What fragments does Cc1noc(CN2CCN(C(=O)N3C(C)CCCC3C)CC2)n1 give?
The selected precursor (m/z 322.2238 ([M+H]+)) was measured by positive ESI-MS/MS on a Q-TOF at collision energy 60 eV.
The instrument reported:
#1 (139.051 100)
#2 (125.072 99) C6H9N2O+
#3 (70.029 94) C3H4NO+
#4 (112.113 87) C7H14N+
#5 (97.076 66) C5H9N2+
#6 (69.993 66)
#7 (69.070 34) C5H9+
#8 (97.101 29) C7H13+
#9 (168.080 23)
#10 (97.042 19) C4H5N2O+
#11 (140.108 13) C8H14NO+
#12 (96.044 8) C5H6NO+
#13 (113.034 6)
#14 (98.061 6) C5H8NO+
#15 (95.088 5)
#16 (98.095 4) C6H12N+
#17 (127.049 4)
#18 (84.045 4) C4H6NO+
#19 (98.084 4) C5H10N2+
#20 (124.088 4) C6H10N3+
CCS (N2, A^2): 179.3
